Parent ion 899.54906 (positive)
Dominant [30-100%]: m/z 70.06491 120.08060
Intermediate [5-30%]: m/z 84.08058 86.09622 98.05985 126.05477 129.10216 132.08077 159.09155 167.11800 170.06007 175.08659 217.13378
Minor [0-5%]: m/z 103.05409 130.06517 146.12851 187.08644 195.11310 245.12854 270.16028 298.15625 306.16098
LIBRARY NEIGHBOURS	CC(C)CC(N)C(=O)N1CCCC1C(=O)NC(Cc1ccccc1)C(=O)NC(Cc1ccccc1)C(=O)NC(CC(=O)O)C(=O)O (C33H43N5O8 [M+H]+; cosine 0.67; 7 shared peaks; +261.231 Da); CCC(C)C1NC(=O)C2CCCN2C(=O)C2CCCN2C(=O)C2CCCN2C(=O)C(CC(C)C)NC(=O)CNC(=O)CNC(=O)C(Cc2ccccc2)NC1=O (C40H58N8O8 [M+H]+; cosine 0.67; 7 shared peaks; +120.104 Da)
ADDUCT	[M+H]+
NEUTRAL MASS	898.5429
FORMULA	C48H70N10O7
PRECURSOR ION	C48H71N10O7+
FRAGMENTS	159.09155 C10H11N2+, 120.08060 C8H10N+, 70.06491 C4H8N+
SMILES	N(C(=O)C(Cc1ccccc1)NC(=O)C1CCCN1C(=O)C1CCCN1C(=O)C(NC(=O)C(N)CC(C)C)C(C)CC)C(Cc1c[nH]c2ccccc12)C(=O)NC(CCCCN)C(N)=O
INSTRUMENT	Orbitrap ID-X
COLLISION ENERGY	NCE 60
